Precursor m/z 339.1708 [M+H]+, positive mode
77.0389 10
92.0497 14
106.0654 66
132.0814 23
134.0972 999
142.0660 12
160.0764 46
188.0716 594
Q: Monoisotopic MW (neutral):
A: 338.1630
Q: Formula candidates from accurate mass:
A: C20H22N2O3 (+1.4 ppm), C14H24F2N2O5 (-5.3 ppm), C18H19FN6 (-5.9 ppm); 45 CHNOPSFCl formulas within 10 ppm
Q: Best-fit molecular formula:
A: C20H22N2O3
Q: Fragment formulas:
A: 188.0716 C11H10NO2+, 160.0764 C10H10NO+, 134.0972 C9H12N+, 106.0654 C7H8N+
Q: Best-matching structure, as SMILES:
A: Cc1cccc(CCCOC(=O)c2ccc3c(c2)CCC(=O)N3C)n1
Q: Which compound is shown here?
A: 3-(6-methylpyridin-2-yl)propyl 1-methyl-2-oxo-1,2,3,4-tetrahydroquinoline-6-carboxylate
Q: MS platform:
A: Bruker timsTOF Pro 2
Q: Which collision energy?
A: 40 eV
Q: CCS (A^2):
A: 188.3
